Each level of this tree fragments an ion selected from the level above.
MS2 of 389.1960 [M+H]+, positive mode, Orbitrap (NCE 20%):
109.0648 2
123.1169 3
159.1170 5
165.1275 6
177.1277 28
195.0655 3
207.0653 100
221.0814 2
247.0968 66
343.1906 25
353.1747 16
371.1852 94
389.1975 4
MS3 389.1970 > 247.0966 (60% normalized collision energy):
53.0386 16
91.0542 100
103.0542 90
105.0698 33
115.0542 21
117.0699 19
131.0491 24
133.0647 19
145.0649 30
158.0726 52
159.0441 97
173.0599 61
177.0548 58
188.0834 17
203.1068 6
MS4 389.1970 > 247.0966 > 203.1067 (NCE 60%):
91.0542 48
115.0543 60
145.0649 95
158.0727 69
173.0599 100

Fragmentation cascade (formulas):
C22H29O6+ -(C8H14O2)-> C14H15O4+ -(CO2)-> C13H15O2+
1. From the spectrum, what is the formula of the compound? C22H28O6
2. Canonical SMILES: C(C)(=CCc1c(O)c2c(c(C)c1OC)COC2=O)CCC=C(C)CCC(=O)O
3. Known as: Mycophenolic acid IV
